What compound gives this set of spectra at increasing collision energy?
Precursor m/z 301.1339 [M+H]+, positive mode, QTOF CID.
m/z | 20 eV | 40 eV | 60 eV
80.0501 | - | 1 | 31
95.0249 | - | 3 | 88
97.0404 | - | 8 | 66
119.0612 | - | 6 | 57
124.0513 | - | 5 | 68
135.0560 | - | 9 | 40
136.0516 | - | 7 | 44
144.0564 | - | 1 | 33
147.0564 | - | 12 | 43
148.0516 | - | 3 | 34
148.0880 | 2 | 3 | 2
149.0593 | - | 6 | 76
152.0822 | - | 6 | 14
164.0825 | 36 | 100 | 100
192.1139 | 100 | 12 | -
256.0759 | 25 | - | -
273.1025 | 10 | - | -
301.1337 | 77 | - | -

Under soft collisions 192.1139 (C10H14N3O+) leads; under hard collisions 164.0825 (C8H10N3O+) leads.
FORMULA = C12H20N4O3S
SMILES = CCNS(=O)(=O)C1CCN(c2nccnc2OCC)C1
NAME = 1-(3-ethoxypyrazin-2-yl)-N-ethylpyrrolidine-3-sulfonamide
